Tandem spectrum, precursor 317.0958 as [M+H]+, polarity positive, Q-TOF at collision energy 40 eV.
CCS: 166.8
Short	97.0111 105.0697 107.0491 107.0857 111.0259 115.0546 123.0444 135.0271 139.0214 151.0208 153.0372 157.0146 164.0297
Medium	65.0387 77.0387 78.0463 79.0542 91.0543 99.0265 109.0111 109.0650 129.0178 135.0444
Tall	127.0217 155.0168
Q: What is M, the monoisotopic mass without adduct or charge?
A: 316.0882
Q: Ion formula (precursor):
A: C16H17N2O3S+
Q: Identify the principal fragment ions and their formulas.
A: 155.0168 C7H7O2S+; 127.0217 C6H7OS+; 109.0650 C7H9O+; 109.0111 C6H5S+; 91.0543 C7H7+; 79.0542 C6H7+; 78.0463 C6H6+; 77.0387 C6H5+
Q: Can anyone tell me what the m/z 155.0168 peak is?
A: C7H7O2S+
Q: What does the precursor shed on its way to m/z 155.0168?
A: C9H10N2O
Q: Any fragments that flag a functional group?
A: 77.0387 = phenyl
Q: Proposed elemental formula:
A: C16H16N2O3S
Q: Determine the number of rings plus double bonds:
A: 10
Q: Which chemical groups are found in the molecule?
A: benzene ring, imidazole
Q: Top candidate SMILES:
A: CCOc1ccc(C)cc1S(=O)(=O)n1cnc2ccccc21
